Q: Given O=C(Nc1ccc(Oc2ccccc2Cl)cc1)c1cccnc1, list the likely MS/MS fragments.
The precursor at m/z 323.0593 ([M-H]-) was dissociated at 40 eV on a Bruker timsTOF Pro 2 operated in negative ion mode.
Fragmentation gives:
Big peaks [above 30% of base peak]: m/z 134.0250; 212.0594
Mid-size peaks [5-30%]: m/z 78.0349; 106.0298; 126.9964; 323.0586
Small peaks [below 5%]: m/z 211.0517; 244.0162
Ion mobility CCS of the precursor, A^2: 193.8
